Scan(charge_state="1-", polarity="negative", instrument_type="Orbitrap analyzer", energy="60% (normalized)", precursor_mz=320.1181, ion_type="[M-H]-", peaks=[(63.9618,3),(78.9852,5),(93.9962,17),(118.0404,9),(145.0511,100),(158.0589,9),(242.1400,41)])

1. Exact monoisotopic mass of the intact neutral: 321.1259
2. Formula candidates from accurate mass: C11H23ClF3N3S (+0.1 ppm), C14H19N5O2S (-1.8 ppm), C7H22ClFN7O2P (+2.7 ppm), C22H15N3 (-3.8 ppm); 22 CHNOPSFCl formulas within 5 ppm
3. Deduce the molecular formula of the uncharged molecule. C14H19N5O2S
4. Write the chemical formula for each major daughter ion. 242.1400 C13H16N5-, 158.0589 C8H6N4-, 145.0511 C7H5N4-, 93.9962 CH4NO2S-, 78.9852 CH3O2S-
5. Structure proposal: CS(=O)(=O)N1CCC(CNc2ncnc3cnccc23)CC1
